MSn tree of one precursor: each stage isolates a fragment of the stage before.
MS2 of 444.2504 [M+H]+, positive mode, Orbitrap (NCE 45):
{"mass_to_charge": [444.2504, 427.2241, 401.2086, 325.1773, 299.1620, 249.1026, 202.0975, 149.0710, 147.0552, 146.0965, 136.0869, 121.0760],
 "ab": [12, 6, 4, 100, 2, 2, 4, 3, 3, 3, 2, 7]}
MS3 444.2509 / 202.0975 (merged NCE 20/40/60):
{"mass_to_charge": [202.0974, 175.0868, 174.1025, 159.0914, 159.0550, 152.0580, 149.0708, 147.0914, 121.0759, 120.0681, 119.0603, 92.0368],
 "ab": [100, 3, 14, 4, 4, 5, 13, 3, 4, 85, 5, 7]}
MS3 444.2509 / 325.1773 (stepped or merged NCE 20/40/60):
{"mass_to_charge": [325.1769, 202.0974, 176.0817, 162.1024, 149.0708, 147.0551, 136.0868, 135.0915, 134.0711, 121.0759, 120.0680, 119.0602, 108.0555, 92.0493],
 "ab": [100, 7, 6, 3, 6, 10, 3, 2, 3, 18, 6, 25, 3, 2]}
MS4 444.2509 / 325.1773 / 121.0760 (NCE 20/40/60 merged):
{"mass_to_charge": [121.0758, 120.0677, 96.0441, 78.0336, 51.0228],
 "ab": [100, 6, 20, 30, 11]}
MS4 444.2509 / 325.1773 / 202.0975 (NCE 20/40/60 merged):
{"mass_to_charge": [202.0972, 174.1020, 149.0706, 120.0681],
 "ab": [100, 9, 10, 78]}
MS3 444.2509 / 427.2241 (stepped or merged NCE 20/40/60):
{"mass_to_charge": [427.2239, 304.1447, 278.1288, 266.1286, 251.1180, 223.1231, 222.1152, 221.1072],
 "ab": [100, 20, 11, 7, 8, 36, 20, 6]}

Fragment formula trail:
C25H30N7O+, minus C14H18N4 gives C11H12N3O+
C25H30N7O+, minus C8H9N gives C17H21N6O+, minus C10H12N4O gives C7H9N2+
C25H30N7O+, minus C8H9N gives C17H21N6O+, minus C6H9N3 gives C11H12N3O+
C25H30N7O+, minus H3N gives C25H27N6O+
Anyone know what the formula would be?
C25H29N7O
Proposed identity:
1-[2-(3-PHENYLPIPERAZIN-1-YL)PYRIDINE-4-CARBONYL]-4-(PYRIMIDIN-2-YL)-1,4-DIAZEPANE
Predicted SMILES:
O=C(c1ccnc(N2CCNC(c3ccccc3)C2)c1)N1CCCN(c2ncccn2)CC1
